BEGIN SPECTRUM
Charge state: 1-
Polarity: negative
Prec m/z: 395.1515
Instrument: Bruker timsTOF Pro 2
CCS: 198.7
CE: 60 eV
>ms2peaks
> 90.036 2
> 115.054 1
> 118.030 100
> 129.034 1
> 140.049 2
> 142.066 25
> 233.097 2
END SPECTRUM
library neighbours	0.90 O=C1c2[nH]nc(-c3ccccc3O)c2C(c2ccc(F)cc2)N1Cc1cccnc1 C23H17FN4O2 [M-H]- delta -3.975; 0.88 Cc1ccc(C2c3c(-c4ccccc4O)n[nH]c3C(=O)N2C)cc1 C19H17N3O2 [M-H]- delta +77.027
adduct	[M-H]-
neutral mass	396.1586
candidate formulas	C24H20N4O2 (+0.4 ppm), C14H23F3N6O2S (+8.2 ppm), C12H25F4N4O4P (+9.6 ppm); 125 CHNOPSFCl formulas within 10 ppm
formula	C24H20N4O2
smiles	Cc1ccc(C2c3c(-c4ccccc4O)n[nH]c3C(=O)N2Cc2cccnc2)cc1
